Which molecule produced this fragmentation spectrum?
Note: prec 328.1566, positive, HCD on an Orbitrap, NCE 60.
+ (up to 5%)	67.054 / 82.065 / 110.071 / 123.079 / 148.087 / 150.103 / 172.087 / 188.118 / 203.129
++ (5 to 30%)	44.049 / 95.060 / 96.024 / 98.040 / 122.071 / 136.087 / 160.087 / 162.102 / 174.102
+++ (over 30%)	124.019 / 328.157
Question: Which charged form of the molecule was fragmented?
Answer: [M+H]+
Question: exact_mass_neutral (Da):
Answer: 327.1495
Question: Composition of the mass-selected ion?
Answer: C17H19FN5O+
Question: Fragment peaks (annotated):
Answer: 162.102 C9H12N3+; 160.087 C9H10N3+; 136.087 C7H10N3+; 124.019 C6H3FNO+; 122.071 C6H8N3+; 96.024 C5H3FN+; 95.060 C5H7N2+; 44.049 C2H6N+
Question: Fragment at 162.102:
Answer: C9H12N3+
Question: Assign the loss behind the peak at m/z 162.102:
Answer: C8H7FN2O
Question: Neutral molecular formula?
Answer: C17H18FN5O
Question: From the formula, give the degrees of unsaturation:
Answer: 11
Question: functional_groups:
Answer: amide; aniline nitrogen; pyridine; pyrrolidine; pyrimidine; aryl fluoride
Question: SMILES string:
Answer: Cc1cc(N2CC3CN(C(=O)c4ccncc4F)CC3C2)ncn1
